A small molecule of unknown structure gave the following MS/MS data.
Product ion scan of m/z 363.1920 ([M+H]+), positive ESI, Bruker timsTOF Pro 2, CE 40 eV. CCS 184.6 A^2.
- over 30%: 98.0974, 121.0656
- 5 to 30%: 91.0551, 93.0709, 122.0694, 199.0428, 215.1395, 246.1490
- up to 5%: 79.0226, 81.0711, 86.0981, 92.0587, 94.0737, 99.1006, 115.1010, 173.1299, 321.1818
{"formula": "C19H26N2O5", "groups": "carboxylic acid, amide, methoxy, benzene ring", "name": "2-(N-{1-[2-(2-methoxyphenyl)acetyl]azepan-4-yl}acetamido)acetic acid", "smiles": "O=C(Cc1ccccc1OC)N1CCCC(N(CC(=O)O)C(C)=O)CC1"}
